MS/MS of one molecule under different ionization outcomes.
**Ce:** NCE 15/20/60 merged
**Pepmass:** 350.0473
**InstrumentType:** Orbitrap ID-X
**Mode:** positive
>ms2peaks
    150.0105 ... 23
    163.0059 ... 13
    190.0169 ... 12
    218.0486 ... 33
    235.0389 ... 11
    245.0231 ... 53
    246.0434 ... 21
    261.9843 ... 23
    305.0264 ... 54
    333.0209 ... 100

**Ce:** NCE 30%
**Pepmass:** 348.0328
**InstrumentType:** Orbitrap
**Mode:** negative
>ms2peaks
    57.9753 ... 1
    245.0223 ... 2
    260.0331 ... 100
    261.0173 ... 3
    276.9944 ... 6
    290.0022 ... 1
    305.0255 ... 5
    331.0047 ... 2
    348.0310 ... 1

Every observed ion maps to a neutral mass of 349.0400 from 350.0473 as [M+H]+, 349.0401 from 348.0328 as [M-H]-.
- Formula: C14H12ClN5O2S
- Main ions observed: from the [M+H]+ precursor, 333.0209 C14H10ClN4O2S+, 305.0264 C13H10ClN4OS+, 261.9843 C11H5ClN3OS+, 245.0231 C11H6ClN4O+
- 2D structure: c1nn(-c2cccc(Cl)c2)c2nc(SC(C)C(N)=O)[nH]c(=O)c12
- Common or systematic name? HS38
